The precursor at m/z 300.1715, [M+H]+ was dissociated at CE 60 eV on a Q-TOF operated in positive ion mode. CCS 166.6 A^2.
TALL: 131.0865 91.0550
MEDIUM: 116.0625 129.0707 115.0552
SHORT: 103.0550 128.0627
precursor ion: C17H22N3O2+
formula: C17H21N3O2
groups: amide; benzene ring
smiles: C1CCc2ccccc2C1CC(=O)NC(C)c1nc(C)no1
name: N-[1-(3-methyl-1,2,4-oxadiazol-5-yl)ethyl]-2-(1,2,3,4-tetrahydronaphthalen-1-yl)acetamide
